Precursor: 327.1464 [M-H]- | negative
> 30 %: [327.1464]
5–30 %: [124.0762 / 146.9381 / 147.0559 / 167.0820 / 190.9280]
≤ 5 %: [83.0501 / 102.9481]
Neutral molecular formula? C17H20N4O3. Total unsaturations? 10. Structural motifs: amide; furan; pyrazole. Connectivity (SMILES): Cc1noc(C)c1CCC(=O)NCc1ccc(-c2ccnn2C)o1. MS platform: Orbitrap ID-X. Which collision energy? NCE 20.
